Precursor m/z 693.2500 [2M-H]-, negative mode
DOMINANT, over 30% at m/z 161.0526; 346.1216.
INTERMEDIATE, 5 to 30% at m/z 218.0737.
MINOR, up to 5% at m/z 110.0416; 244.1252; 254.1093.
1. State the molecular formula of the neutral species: C17H18FN3O4
2. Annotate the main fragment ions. 218.0737 C11H9FN3O-; 161.0526 C9H6FN2-
3. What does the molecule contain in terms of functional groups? carboxylic acid, amide, benzene ring, pyrazole, aryl fluoride
4. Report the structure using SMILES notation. O=C(O)CN(C(=O)c1ccn(-c2cccc(F)c2)n1)C1CCOCC1
5. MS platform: Bruker timsTOF Pro 2
6. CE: 20/40/60 eV combined
7. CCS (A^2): 251.4
